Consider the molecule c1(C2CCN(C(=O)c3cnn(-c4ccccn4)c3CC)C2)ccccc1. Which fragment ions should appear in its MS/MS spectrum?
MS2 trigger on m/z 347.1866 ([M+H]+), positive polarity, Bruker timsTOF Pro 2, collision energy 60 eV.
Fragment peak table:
78.0340 | 51% = C5H4N+ / 91.0544 | 100% = C7H7+ / 115.0547 | 15% = C9H7+ / 116.0619 | 17% = C9H8+ / 129.0701 | 16% = C10H9+ / 131.0606 | 14% / 131.0859 | 26% = C10H11+ / 145.0766 | 51% / 155.0608 | 15% = C10H7N2+ / 157.0639 | 17% = C11H9O+ / 172.0870 | 23% = C10H10N3+ / 200.0831 | 27% = C11H10N3O+
CCS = 187.5
